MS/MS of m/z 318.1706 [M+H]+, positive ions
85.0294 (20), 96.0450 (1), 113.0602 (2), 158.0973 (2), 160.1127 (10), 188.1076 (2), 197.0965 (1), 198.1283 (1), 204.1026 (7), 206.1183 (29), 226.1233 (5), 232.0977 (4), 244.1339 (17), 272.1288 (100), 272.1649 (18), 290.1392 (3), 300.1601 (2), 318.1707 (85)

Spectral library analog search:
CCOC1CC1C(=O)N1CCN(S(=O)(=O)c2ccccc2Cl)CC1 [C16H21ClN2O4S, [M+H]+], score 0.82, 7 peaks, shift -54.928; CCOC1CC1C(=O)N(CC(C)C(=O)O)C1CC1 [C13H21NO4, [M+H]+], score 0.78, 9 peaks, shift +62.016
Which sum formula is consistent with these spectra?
C18H23NO4
Annotated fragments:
272.1649 C17H22NO2+, 272.1288 C16H18NO3+, 244.1339 C15H18NO2+, 206.1183 C12H16NO2+, 85.0294 C4H5O2+
Groups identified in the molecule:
carboxylic acid; amide; benzene ring; piperidine
SMILES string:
CCOC1CC1C(=O)N1CCC(C(=O)O)(c2ccccc2)CC1
MS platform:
Bruker timsTOF Pro 2
CE:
20 eV
CCS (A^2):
177.3
